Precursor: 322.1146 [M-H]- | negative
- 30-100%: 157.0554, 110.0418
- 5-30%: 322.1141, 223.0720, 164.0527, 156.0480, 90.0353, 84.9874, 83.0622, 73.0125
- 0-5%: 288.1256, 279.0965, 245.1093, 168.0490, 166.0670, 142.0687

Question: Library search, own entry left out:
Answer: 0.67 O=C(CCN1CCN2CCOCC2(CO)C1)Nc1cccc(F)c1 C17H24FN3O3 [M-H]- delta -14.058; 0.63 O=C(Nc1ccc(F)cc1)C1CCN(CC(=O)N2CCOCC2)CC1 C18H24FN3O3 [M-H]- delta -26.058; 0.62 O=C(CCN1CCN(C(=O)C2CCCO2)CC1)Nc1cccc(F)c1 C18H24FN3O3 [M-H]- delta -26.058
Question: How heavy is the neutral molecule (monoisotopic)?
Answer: 323.1216
Question: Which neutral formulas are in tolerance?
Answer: C14H24ClFNO2P (+0.5 ppm), C14H18FN5OS (+0.8 ppm), C11H22N3O6P (-8.5 ppm); 42 CHNOPSFCl formulas within 10 ppm
Question: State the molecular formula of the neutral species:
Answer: C14H18FN5OS
Question: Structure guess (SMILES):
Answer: CCCn1nnnc1CSC(C)C(=O)Nc1cccc(F)c1
Question: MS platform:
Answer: Bruker timsTOF Pro 2
Question: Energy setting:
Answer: stepped 20/40/60 eV
Question: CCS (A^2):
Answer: 169.3
